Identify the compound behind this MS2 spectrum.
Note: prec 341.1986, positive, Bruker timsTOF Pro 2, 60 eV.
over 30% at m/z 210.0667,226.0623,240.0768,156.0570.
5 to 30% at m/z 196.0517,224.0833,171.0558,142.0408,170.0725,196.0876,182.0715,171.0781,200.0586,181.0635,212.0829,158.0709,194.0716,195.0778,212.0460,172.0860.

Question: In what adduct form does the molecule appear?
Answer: [M+H]+
Question: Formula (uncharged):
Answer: C19H24N4O2
Question: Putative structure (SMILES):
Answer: c1(OC)cc(OC)cc2c(N3CCCN(C)CCC3)c(C#N)cnc12
Question: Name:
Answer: 6,8-dimethoxy-4-(5-methyl-1,5-diazocan-1-yl)quinoline-3-carbonitrile
